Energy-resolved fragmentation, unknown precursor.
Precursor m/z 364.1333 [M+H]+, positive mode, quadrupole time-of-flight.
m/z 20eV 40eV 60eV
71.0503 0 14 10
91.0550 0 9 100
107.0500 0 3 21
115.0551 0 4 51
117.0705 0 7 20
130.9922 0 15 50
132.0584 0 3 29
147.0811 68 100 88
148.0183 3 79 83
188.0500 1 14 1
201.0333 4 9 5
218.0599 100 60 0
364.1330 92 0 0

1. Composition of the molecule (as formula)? C17H21N3O4S
2. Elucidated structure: COc1cccc2c1CCC2NS(=O)(=O)c1cnn(C2CCOC2)c1
